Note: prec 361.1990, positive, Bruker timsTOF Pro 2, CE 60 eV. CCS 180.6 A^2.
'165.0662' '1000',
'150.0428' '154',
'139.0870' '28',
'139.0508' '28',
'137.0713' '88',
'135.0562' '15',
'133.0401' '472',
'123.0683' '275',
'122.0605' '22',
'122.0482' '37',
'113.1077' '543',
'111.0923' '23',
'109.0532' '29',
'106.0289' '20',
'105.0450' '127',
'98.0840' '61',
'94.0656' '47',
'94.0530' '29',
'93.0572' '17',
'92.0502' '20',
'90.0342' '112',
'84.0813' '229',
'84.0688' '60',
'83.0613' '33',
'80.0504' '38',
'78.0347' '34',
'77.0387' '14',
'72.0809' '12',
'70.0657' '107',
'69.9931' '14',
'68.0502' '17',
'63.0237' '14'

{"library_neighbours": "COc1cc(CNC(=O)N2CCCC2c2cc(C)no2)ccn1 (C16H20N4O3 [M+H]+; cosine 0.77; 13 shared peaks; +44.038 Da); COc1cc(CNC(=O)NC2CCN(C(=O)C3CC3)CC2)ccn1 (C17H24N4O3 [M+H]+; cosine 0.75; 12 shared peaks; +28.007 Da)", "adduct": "[M+H]+", "candidate_formulas": "C17H24N6O3 (+2.0 ppm), C12H30FN4O5P (-5.7 ppm), C16H28N2O7 (+5.8 ppm), C16H31F3O3S (-8.0 ppm), C10H29N6O6P (+8.6 ppm); 53 CHNOPSFCl formulas within 10 ppm", "formula": "C17H24N6O3", "groups": "methoxy; tertiary amine; urea; pyridine; piperazine", "smiles": "COc1cc(CNC(=O)N2CCN(C(C)c3nc(C)no3)CC2)ccn1", "name": "N-[(2-methoxypyridin-4-yl)methyl]-4-[1-(3-methyl-1,2,4-oxadiazol-5-yl)ethyl]piperazine-1-carboxamide"}
